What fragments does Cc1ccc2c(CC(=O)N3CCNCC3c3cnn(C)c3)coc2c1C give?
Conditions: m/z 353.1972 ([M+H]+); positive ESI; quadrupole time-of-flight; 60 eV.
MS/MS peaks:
|mz|Intensity|Ion|
|---|---|---|
|159.081|999|C11H11O+|
|91.055|276||
|116.063|148|C9H8+|
|131.086|144|C10H11+|
|115.055|88|C9H7+|
|150.035|84||
CCS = 190.4
